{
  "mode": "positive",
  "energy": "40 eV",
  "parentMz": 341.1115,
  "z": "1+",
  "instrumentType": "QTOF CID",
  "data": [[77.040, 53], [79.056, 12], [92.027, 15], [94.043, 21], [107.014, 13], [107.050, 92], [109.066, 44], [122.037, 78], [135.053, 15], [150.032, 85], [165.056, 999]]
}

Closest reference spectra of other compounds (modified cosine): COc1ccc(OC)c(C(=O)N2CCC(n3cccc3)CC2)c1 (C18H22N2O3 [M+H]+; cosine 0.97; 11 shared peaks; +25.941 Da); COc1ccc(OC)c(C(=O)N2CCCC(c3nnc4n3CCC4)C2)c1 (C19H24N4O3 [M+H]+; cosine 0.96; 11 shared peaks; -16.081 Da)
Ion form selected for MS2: [M+H]+
Neutral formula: C16H15F3N2O3
Ring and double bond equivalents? 9
Structural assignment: COc1ccc(OC)c(C(=O)N(CC(F)(F)F)c2ccccn2)c1
